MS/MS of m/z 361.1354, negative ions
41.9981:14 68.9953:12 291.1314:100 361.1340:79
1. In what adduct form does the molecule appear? [M-H]-
2. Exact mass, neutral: 362.1429
3. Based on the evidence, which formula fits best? C14H20F6N2O2
4. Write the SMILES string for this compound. CC1(C)CC(NC(=O)C(F)(F)F)CC(C)(CNC(=O)C(F)(F)F)C1
5. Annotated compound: 2,2,2-trifluoro-N-({1,3,3-trimethyl-5-[(trifluoroacetyl)amino]cyclohexyl}methyl)acetamide
6. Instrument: Orbitrap ID-X
7. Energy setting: 20% (normalized)
